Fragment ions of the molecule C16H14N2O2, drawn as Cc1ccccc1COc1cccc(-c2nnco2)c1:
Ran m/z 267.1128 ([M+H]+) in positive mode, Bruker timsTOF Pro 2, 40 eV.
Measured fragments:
INTENSE, >30%: [105.070 [C8H9+],134.048 [C7H6N2O+],121.029]
MODERATE, 5-30%: [105.034 [C7H5O+],163.051 [C8H7N2O2+],147.056 [C8H7N2O+],77.039 [C6H5+],120.045,92.026 [C6H4O+],79.054 [C6H7+],162.043 [C8H6N2O2+],93.033 [C6H5O+],103.054 [C8H7+],92.049,133.029]
FAINT, <5%: [65.039 [C5H5+]]
CCS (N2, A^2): 158.8
